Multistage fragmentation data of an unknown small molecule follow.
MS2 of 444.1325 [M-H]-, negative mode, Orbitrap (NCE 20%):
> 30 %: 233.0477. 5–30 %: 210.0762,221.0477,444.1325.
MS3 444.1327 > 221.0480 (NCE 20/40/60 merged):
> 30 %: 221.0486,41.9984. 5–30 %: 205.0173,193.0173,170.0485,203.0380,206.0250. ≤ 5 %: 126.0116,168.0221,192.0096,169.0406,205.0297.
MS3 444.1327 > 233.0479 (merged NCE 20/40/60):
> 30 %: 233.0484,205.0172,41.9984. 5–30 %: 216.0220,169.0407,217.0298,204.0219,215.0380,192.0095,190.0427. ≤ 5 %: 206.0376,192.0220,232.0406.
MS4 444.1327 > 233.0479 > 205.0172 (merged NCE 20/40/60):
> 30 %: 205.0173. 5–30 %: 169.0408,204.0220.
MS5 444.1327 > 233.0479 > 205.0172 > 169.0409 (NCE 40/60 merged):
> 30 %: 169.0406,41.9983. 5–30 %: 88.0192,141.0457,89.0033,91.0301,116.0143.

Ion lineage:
C22H23ClN3O5- -(C11H13NO4)-> C11H10ClN2O-
C22H23ClN3O5- -(C10H13NO4)-> C12H10ClN2O- -(C2H4)-> C10H6ClN2O- -(ClH)-> C10H5N2O-
formula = C22H24ClN3O5
class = Piperidines
smiles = COc1cc(C(=O)N2CCC3(CC2)NC(=O)c2ccc(Cl)cc2N3)cc(OC)c1OC
name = 7'-CHLORO-1-(3,4,5-TRIMETHOXYBENZOYL)-3',4'-DIHYDRO-1'H-SPIRO[PIPERIDINE-4,2'-QUINAZOLIN]-4'-ONE
